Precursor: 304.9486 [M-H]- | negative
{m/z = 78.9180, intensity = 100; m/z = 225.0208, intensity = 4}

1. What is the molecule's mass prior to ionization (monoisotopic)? 305.9559
2. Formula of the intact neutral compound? C13H8BrClN2
3. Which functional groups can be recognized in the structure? benzene ring; imidazole; aryl chloride; aryl bromide
4. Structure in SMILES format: Clc1ccc2nc(-c3cccc(Br)c3)[nH]c2c1
5. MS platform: Orbitrap ID-X
6. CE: NCE 60
